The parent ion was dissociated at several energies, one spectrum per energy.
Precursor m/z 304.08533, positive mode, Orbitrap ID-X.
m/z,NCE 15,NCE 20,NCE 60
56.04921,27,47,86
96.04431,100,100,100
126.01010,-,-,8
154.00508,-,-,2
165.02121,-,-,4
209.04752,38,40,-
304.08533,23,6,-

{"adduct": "[M+H]+", "fragments": "209.04752 C10H10ClN2O+, 96.04431 C5H6NO+, 56.04921 C3H6N+", "formula": "C15H14ClN3O2", "smiles": "O=C(Nc1ccccc1Cl)N1CC(Oc2ccncc2)C1"}
